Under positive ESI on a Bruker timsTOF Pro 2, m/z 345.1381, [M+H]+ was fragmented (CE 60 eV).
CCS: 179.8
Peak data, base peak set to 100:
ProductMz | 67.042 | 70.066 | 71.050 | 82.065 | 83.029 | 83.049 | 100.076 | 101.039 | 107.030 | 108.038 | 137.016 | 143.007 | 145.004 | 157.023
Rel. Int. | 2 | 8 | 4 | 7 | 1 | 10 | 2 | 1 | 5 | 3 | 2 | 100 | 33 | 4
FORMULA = C16H22ClFN2O3
RDBE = 6
SMILES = CC(C)C(NC(=O)NCC1(O)CCOC1)c1ccc(Cl)cc1F
NAME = 1-[1-(4-chloro-2-fluorophenyl)-2-methylpropyl]-3-[(3-hydroxyoxolan-3-yl)methyl]urea
